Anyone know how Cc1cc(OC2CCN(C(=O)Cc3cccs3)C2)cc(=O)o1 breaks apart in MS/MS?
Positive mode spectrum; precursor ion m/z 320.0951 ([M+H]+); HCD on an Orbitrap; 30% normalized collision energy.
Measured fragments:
strong (>30%): 70.0647 [C4H8N+]
medium (5-30%): 127.0386 [C6H7O3+] 194.0632 [C10H12NOS+]
weak (<5%): 96.0440 [C5H6NO+] 97.0103 [C5H5S+] 125.0052 [C6H5OS+]
